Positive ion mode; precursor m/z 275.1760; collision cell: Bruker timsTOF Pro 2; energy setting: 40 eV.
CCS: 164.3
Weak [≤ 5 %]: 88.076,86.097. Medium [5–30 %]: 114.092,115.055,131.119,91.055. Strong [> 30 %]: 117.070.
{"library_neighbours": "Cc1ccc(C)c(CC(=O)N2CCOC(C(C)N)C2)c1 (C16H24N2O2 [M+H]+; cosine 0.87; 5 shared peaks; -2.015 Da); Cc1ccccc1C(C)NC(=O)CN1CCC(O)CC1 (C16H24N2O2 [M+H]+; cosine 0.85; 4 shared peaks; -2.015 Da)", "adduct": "[M+H]+", "neutral_mass": "274.1681", "formula": "C16H22N2O2", "rdbe": "7", "smiles": "CN1CCOC(CNC(=O)C2Cc3ccccc3C2)C1"}
